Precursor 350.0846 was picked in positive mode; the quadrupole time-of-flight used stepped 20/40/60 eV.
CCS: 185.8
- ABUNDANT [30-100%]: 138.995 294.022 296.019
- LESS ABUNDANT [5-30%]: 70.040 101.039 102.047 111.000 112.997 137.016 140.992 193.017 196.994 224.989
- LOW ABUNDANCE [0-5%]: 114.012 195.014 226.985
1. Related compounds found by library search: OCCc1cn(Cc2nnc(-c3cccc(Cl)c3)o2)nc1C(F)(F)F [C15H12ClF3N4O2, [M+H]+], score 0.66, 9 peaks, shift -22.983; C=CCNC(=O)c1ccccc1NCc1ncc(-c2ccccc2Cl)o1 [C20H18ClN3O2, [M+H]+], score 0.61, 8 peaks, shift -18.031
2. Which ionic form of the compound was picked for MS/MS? [M+H]+
3. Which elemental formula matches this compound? C15H16ClN5OS
4. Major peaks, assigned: 294.022 C11H9ClN5OS+; 224.989 C9H6ClN2OS+; 111.000 C6H4Cl+
5. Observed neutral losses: C4H8 (butene) to 294.022
6. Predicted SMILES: c1(CSc2nncn2C(C)(C)C)nnc(-c2cccc(Cl)c2)o1
